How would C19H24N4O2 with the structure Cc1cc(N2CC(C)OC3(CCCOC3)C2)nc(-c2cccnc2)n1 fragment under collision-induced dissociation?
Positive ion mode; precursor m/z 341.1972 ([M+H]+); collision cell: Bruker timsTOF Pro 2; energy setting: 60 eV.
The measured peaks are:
199.0981=999; 227.1297=711; 105.0451=594; 170.0715=401; 83.0604=350; 341.1966=265; 172.0871=243; 106.0650=211; 186.0930=155; 187.0974=153; 97.0650=127; 79.0544=126; 211.0981=120; 82.0653=114; 145.0765=110.
CCS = 185.9
